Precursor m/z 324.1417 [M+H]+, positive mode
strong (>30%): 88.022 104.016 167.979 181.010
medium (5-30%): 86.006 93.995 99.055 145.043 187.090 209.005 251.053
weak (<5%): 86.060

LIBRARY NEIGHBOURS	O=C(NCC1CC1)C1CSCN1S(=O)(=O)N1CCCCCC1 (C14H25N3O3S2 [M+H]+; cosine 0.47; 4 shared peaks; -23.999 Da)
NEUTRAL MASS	323.1337
CANDIDATE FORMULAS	C12H25N3O3S2 (+2.1 ppm), C8H21F3N5O3P (+3.1 ppm), C10H16F3N7O2 (+8.3 ppm); 38 CHNOPSFCl formulas within 10 ppm
FORMULA	C12H25N3O3S2
FRAGMENTS	181.010 C4H9N2O2S2+, 104.016 C3H6NOS+, 88.022 C3H6NS+
SMILES	CC(C)N(C)C(=O)C1CSCN1S(=O)(=O)N(C)C(C)C
NAME	N-methyl-3-[methyl(propan-2-yl)sulfamoyl]-N-(propan-2-yl)-1,3-thiazolidine-4-carboxamide
INSTRUMENT	Bruker timsTOF Pro 2
COLLISION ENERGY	40 eV
CCS	258.9
